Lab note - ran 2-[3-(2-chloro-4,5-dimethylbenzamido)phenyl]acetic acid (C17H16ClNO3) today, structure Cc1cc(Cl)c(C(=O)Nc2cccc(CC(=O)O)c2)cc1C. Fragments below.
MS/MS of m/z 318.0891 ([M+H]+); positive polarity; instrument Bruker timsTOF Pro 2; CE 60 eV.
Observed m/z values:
77.0399 51 C6H5+
102.0475 8 C8H6+
103.0549 89 C8H7+
104.0503 19 C7H6N+
104.0624 40 C8H8+
132.0455 49 C8H6NO+
139.0319 96 C8H8Cl+
167.0276 100 C9H8ClO+
179.0858 5
192.0819 8 C14H10N+
193.0896 10 C14H11N+
194.0958 8
208.1132 8 C15H14N+
221.0850 5 C15H11NO+
222.0931 9 C15H12NO+
236.1075 10 C16H14NO+
